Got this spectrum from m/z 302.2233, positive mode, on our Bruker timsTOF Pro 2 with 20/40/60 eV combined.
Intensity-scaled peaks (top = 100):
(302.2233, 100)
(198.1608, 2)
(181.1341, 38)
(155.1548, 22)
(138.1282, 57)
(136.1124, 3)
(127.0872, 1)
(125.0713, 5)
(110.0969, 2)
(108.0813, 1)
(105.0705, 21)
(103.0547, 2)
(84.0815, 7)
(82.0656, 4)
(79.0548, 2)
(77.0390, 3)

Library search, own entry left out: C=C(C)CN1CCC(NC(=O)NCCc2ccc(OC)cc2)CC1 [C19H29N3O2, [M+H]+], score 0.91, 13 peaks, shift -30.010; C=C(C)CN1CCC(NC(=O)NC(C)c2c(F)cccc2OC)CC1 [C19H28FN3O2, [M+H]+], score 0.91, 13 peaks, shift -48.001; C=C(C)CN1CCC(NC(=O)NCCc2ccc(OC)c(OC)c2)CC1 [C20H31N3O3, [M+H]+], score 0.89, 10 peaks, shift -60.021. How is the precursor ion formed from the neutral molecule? [M+H]+. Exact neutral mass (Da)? 301.2154. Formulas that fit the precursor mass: C18H27N3O (+2.0 ppm), C16H32NO2P (-3.5 ppm), C17H32ClNO (-4.0 ppm), C15H31N3OS (-9.2 ppm); 8 CHNOPSFCl formulas within 10 ppm. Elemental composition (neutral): C18H27N3O. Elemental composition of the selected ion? C18H28N3O+. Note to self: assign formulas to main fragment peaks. 181.1341 C10H17N2O+; 155.1548 C9H19N2+; 138.1282 C9H16N+; 125.0713 C6H9N2O+; 105.0705 C8H9+; 84.0815 C5H10N+; 82.0656 C5H8N+. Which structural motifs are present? tertiary amine; urea; benzene ring; piperidine. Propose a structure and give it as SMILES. C=C(C)CN1CCC(NC(=O)NC(C)c2ccccc2)CC1.
